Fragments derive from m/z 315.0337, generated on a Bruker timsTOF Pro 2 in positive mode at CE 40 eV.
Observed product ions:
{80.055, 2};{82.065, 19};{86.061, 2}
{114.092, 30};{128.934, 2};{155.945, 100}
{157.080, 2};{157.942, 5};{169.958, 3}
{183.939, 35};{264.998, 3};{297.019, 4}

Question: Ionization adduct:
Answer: [M+H]+
Question: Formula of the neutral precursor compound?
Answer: C12H15BrN2O3
Question: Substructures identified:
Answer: amide; alcohol; methoxy; pyridine; pyrrolidine; aryl bromide
Question: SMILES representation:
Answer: COC1CC(CO)N(C(=O)c2ncccc2Br)C1
Question: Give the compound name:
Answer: [(2S,4S)-1-(3-bromopyridine-2-carbonyl)-4-methoxypyrrolidin-2-yl]methanol
